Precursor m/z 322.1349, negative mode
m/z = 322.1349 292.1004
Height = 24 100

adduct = [M-H]-
candidate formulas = C22H17N3 (-0.2 ppm), C15H27Cl2NO2 (+0.9 ppm), C11H19F6N3O (-3.3 ppm), C19H18FN3O (-3.8 ppm), C11H20ClF2N7 (-4.6 ppm); 17 CHNOPSFCl formulas within 5 ppm
formula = C19H18FN3O
fragments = 292.1004 C18H13FN2O-
class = Indoles and derivatives / Indoles
groups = lactam; secondary amine; benzene ring; indole; aryl fluoride
name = Rucaparib
smiles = C(NC)c1ccc(-c2[nH]c3cc(F)cc4c3c2CCNC4=O)cc1
instrument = Orbitrap ID-X
collision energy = 45% (normalized)
